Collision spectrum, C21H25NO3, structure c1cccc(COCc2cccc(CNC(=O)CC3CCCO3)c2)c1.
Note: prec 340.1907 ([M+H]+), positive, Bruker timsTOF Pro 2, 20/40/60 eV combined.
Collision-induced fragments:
71.0493 3 C4H7O+
77.0385 8 C6H5+
79.0541 8 C6H7+
91.0545 15 C7H7+
103.0547 6 C8H7+
105.0703 100 C8H9+
120.0810 3 C8H10N+
121.0652 3 C8H9O+
165.0705 4
166.0773 4
178.0780 15 C14H10+
181.1014 5 C14H13+
193.1013 11 C15H13+
195.1174 8 C15H15+
232.1338 11 C14H18NO2+
322.1802 2 C21H24NO2+
CCS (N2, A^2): 180.8
